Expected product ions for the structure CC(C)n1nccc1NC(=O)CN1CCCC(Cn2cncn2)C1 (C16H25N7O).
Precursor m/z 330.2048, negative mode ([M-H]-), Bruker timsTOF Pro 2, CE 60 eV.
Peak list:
68.0258; 46 <C2H2N3->
82.0410; 100 <C3H4N3->
108.0198; 22 <C4H2N3O->
108.0557; 3 <C5H6N3->
